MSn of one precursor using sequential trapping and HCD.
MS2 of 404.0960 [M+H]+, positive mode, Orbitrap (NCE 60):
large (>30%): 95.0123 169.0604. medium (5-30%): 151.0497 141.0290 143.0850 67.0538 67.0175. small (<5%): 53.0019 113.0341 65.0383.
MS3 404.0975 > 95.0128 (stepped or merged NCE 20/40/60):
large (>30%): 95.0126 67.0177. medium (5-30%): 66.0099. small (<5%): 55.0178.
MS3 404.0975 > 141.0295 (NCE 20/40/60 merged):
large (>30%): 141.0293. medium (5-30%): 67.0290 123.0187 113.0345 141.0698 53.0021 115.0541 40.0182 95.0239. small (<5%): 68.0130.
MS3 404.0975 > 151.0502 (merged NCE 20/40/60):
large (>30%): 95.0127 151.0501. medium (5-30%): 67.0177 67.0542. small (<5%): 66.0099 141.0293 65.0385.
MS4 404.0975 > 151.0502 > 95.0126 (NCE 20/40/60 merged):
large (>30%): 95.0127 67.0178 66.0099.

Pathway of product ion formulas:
C19H23BrN3O2+ -(C12H16BrN)-> C7H7N2O2+ -(C2H4N2)-> C5H3O2+
{"formula": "C19H22BrN3O2", "name": "6-[4-(4-bromophenyl)-4-methylpiperidine-1-carbonyl]-2-ethyl-2,3-dihydropyridazin-3-one", "smiles": "CCn1nc(C(=O)N2CCC(C)(c3ccc(Br)cc3)CC2)ccc1=O"}
